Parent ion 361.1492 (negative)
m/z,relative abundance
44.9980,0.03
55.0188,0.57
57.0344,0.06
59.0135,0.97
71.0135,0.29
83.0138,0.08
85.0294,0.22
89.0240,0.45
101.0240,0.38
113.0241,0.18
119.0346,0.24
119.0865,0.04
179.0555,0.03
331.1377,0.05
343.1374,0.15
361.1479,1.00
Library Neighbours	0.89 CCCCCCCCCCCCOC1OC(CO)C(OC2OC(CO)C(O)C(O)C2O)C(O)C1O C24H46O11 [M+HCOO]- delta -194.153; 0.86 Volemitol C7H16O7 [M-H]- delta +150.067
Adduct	[M-H]-
Candidate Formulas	C15H21F3N4O3 (-0.3 ppm), C10H27N4O8P (-0.5 ppm), C11H27ClN4O7 (-1.0 ppm), C16H26O9 (-3.3 ppm), C12H23ClN8O3 (-4.7 ppm); 40 CHNOPSFCl formulas within 5 ppm
Formula	C16H26O9
Fragments	119.0346 C4H7O4-; 113.0241 C5H5O3-; 101.0240 C4H5O3-; 89.0240 C3H5O3-; 85.0294 C4H5O2-; 71.0135 C3H3O2-; 59.0135 C2H3O2-; 55.0188 C3H3O-
Class	Prenol lipids / Terpene glycosides
Smiles	CC1=C(COC2OC(CO)C(O)C(O)C2O)C(C(CO)C(=O)O)CC1
Instrument	Orbitrap ID-X, MSn scans merged into one pseudo-MS2
Collision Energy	stepped or merged NCE 20/30/40/60
